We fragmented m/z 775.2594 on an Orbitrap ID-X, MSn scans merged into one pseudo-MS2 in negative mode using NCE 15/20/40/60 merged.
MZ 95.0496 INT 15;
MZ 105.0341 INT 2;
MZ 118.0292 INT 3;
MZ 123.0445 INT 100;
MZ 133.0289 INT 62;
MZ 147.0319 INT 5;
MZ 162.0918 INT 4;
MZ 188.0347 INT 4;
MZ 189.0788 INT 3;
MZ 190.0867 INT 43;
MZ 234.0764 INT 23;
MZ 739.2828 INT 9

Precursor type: [M+Cl]-. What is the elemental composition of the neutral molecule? C37H48N4O8S2. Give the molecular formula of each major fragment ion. 739.2828 C37H47N4O8S2-, 190.0867 C11H12NO2-, 95.0496 C6H7O-. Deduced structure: CCCCC1(CCCC)CN(c2ccccc2)c2cc(SC)c(OCC(=O)NC(C(=O)NC(CC)C(=O)O)c3ccc(O)cc3)cc2S(=O)(=O)N1. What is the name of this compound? Odevixibat.
